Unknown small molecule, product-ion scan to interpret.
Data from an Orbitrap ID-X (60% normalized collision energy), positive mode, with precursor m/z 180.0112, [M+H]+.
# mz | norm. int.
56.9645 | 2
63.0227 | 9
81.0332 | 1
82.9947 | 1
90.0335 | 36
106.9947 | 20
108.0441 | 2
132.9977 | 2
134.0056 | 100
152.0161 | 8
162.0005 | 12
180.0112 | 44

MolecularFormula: C8H5NO2S. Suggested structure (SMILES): c1ccnc2c(C(=O)O)csc12.
